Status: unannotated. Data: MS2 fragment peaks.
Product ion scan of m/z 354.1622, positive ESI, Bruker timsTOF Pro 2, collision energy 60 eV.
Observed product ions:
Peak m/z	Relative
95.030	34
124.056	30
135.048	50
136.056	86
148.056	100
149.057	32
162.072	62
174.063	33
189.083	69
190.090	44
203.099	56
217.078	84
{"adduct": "[M+H]+", "formula": "C20H20FN3O2", "smiles": "Cc1nn(-c2ccc(F)cc2)c(C)c1C(=O)NCCOc1ccccc1"}
